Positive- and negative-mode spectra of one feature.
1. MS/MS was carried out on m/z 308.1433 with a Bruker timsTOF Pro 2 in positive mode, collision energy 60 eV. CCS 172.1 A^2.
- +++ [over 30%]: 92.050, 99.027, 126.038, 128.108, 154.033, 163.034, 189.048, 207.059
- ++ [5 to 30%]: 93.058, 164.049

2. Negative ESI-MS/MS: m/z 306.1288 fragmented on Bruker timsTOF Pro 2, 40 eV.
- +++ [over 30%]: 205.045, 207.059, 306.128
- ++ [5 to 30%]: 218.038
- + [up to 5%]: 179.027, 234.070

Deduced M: 307.1360 from 308.1433 as [M+H]+; 307.1361 from 306.1288 as [M-H]-.
1. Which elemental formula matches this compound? C15H21N3O2S
2. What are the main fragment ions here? from the [M+H]+ precursor, 207.059 C10H11N2OS+; 189.048 C10H9N2S+; 163.034 C8H7N2S+; 128.108 C7H14NO+; 92.050 C6H6N+
3. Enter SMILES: Cc1sc2nc(C(C)N3CCCC(O)C3)[nH]c(=O)c2c1C
